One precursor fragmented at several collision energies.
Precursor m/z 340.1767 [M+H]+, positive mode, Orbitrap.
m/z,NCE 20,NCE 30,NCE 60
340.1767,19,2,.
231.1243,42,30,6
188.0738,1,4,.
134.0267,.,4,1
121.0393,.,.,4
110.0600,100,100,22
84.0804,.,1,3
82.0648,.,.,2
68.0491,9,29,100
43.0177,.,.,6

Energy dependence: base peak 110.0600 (C6H8NO+) at low CE -> 68.0491 (C4H6N+) at high CE.
Fragments	231.1243 C12H15N4O+; 110.0600 C6H8NO+; 68.0491 C4H6N+
Formula	C18H21N5O2
Smiles	Cc1noc(C)c1CN1CCCC(c2nc(-c3ccncc3)no2)C1
